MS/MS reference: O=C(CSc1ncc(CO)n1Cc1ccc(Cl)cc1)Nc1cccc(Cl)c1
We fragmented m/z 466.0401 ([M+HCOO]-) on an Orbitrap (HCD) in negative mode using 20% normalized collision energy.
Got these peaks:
BEGIN PEAKS
* 196.9823:34
* 222.0430:90
* 293.0147:1000
* 420.0338:403
END PEAKS
